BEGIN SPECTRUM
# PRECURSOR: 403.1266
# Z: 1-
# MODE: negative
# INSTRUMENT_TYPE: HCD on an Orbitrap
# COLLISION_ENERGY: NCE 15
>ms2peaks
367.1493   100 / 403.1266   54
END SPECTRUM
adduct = [M+Cl]-
formula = C16H19F3N6O
fragments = 367.1493 C16H18F3N6O-
neutral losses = ClH (hydrogen chloride) to 367.1493
smiles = Cn1nccc1-c1ccc(N2CCC(C(=O)NCC(F)(F)F)CC2)nn1
